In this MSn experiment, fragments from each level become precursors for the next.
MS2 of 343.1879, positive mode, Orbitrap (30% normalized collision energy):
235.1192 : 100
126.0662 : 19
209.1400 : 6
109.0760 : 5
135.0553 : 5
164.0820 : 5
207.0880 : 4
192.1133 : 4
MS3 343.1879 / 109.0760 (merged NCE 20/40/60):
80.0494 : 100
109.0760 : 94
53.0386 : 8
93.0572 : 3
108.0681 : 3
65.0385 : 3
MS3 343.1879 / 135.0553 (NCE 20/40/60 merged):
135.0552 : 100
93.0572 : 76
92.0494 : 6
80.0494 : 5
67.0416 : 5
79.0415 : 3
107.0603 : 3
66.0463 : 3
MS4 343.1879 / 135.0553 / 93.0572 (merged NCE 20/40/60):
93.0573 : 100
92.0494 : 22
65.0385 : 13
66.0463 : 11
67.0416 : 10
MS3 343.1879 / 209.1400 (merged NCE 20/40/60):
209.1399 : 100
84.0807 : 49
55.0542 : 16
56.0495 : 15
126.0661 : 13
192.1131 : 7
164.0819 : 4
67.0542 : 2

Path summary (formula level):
C17H23N6O2+, minus C11H14N4O2 gives C6H9N2+
C17H23N6O2+, minus C10H16N4O gives C7H7N2O+, minus CNO gives C6H7N+
C17H23N6O2+, minus C7H6N2O gives C10H17N4O+
Fragmented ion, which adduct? [M+H]+
What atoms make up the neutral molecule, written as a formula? C17H22N6O2
Propose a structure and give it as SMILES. O=C(NCc1ccncc1)N1CCC(n2nc(C3CC3)[nH]c2=O)CC1
Compound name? 4-(3-cyclopropyl-5-hydroxy-1H-1,2,4-triazol-1-yl)-N-[(pyridin-4-yl)methyl]piperidine-1-carboxamide
